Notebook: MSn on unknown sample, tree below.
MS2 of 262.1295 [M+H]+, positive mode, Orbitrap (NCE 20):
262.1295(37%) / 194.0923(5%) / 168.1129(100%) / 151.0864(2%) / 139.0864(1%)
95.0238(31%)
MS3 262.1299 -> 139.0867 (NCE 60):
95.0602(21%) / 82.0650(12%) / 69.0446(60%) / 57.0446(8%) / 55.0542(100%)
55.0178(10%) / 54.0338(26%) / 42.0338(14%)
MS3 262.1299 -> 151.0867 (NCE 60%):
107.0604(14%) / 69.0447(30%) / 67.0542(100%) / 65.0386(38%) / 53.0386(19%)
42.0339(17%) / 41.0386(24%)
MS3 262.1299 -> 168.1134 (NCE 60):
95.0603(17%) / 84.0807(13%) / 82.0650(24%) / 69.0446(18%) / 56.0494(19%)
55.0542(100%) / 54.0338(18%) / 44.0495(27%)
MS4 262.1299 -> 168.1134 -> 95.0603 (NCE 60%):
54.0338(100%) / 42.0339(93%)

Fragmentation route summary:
C12H16N5O2+ -(C5H5N3O)-> C7H11N2O+
C12H16N5O2+ -(C4H5N3O)-> C8H11N2O+
C12H16N5O2+ -(C4H2N2O)-> C8H14N3O+ -(C3H7NO)-> C5H7N2+
formula: C12H15N5O2
smiles: Cc1noc(C2CCCN(C(=O)c3cn[nH]c3)C2)n1
